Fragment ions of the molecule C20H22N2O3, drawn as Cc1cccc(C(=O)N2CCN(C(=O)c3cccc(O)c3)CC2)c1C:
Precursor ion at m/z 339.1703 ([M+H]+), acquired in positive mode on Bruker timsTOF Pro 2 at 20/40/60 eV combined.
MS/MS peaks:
339.170; 3 | 133.065; 100 | 121.029; 11 | 105.070; 44 | 103.055; 6 | 93.034; 7 | 79.054; 9 | 77.039; 7
CCS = 188.0
